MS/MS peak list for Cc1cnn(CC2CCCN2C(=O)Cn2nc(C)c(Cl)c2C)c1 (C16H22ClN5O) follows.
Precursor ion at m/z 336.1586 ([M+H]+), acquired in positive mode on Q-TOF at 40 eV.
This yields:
peak_mz 82.0652 | I 5 | ann C5H8N+
peak_mz 84.0809 | I 93 | ann C5H10N+
peak_mz 95.0609 | I 4 | ann C5H7N2+
peak_mz 96.0813 | I 4 | ann C6H10N+
peak_mz 107.0611 | I 2 | ann C6H7N2+
peak_mz 112.0762 | I 66 | ann C6H10NO+
peak_mz 116.0268 | I 3
peak_mz 143.0377 | I 100 | ann C6H8ClN2+
peak_mz 166.1340 | I 8 | ann C9H16N3+
peak_mz 171.0325 | I 12 | ann C7H8ClN2O+
peak_mz 206.1290 | I 11 | ann C11H16N3O+
peak_mz 254.1058 | I 11 | ann C12H17ClN3O+
Collision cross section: 174.6
